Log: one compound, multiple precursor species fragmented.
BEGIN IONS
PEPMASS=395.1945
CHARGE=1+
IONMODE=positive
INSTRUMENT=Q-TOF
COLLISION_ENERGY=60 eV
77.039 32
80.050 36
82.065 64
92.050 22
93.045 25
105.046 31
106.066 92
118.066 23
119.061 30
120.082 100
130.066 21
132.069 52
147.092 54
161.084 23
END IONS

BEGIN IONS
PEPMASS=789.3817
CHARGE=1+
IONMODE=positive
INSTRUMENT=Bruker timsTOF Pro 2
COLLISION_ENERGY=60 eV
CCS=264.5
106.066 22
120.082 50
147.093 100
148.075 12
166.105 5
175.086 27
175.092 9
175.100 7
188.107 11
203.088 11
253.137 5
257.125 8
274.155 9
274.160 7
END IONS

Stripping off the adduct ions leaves 394.1872 from 395.1945 as [M+H]+, 394.1872 from 789.3817 as [2M+H]+.
- Elemental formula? C19H22N8O2
- What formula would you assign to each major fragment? from the [2M+H]+ precursor, 188.107 C12H14NO+, 147.093 C9H11N2+, 120.082 C8H10N+, 106.066 C7H8N+
- Identify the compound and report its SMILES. NC(=O)CCN(C(=O)C1CCN(c2ccc3nnnn3n2)CC1)c1ccccc1
